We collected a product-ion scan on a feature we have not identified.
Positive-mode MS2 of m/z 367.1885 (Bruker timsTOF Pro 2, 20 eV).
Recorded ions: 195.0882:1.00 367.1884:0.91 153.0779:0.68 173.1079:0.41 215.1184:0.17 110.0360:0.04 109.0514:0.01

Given [M+H]+, one obtains M = 367.1885 - 1.0073 = 366.1812 Da.
Candidates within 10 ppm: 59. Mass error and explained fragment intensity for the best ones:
C16H23FN6O3 -0.9 ppm, 100%
C19H22N6O2 +2.2 ppm, 100%
C14H23ClN10 +4.5 ppm, 100%
C18H26N2O6 +5.8 ppm, 100%
Fragments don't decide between C19H22N6O2 and C14H23ClN10 here. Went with C19H22N6O2 (+2.2 ppm, RDBE 12).
MS2 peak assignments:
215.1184 C13H15N2O+, loss of C6H8N4O
195.0882 C8H11N4O2+, loss of C11H12N2
173.1079 C11H13N2+, loss of C8H10N4O2
153.0779 C6H9N4O+, loss of C13H14N2O
110.0360 C4H4N3O+, loss of C15H19N3O
Which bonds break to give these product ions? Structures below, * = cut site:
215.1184 *OCC(*)c1c(C)nn(-c2ccccc2)c1C
195.0882 *C1COCCN1C(=O)c1ncn(C)n1
173.1079 *c1c(C)nn(-c2ccccc2)c1C
153.0779 *CCN(*)C(=O)c1ncn(C)n1
So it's Cc1nn(-c2ccccc2)c(C)c1C1COCCN1C(=O)c1ncn(C)n1, which fits C19H22N6O2.
